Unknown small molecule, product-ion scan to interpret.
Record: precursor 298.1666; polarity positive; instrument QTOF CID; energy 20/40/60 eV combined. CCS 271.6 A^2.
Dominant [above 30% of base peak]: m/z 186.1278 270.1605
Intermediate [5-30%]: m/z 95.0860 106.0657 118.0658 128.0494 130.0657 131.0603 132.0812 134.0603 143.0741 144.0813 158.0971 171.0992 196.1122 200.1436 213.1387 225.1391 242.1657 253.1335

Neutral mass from [M+H]+: 298.1666 - 1.0073 = 297.1593 Da.
Neutral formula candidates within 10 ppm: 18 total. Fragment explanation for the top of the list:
C16H19N5O +1.2 ppm, 98%
C13H20FN5O2 -2.6 ppm, 98%
C14H24N3O2P -4.3 ppm, 92%
Rather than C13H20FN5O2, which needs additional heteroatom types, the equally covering C16H19N5O is selected (+1.2 ppm, RDBE 10).
Formulas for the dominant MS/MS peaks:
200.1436 C14H18N+, loss of C2H2N4O
196.1122 C14H14N+, loss of C2H6N4O
186.1278 C13H16N+, loss of C3H4N4O
158.0971 C11H12N+, loss of C5H8N4O
144.0813 C10H10N+, loss of C6H10N4O
143.0741 C10H9N+, loss of C6H11N4O
134.0603 C8H8NO+, loss of C8H12N4
130.0657 C9H8N+, loss of C7H12N4O
106.0657 C7H8N+, loss of C9H12N4O
Record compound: 1-[(4aS,9aS)-4a-methyl-2,3,4,4a,9,9a-hexahydro-1H-carbazol-9-yl]-2-(1H-1,2,3,4-tetrazol-1-yl)ethan-1-one [C16H19N5O] CC12CCCCC1N(C(=O)Cn1cnnn1)c1ccccc12
